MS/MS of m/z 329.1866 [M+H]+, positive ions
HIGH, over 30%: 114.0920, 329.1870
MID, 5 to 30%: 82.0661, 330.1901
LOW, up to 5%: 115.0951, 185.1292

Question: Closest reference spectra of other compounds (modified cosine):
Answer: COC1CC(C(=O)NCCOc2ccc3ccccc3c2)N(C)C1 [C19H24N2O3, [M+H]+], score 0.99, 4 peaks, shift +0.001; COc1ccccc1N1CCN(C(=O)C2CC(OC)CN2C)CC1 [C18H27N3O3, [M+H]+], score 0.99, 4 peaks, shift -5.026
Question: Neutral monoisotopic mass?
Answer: 328.1787
Question: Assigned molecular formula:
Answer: C19H24N2O3
Question: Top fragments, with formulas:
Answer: 114.0920 C6H12NO+; 82.0661 C5H8N+
Question: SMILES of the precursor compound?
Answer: N1(C)CC(OC)CC1C(=O)NCCOc1cccc2ccccc12
Question: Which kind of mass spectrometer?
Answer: Bruker timsTOF Pro 2
Question: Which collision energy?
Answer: 20 eV
Question: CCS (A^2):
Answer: 173.2
